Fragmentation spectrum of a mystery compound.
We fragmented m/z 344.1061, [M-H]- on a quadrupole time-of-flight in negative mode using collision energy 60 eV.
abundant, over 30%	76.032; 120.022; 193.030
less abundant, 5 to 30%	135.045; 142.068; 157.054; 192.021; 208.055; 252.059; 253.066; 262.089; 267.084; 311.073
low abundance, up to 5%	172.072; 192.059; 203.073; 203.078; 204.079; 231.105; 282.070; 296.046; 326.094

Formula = C19H20ClNO3
Smiles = CCc1ccc(Cl)c(CC)c1NC(=O)c1cccc(C(=O)OC)c1
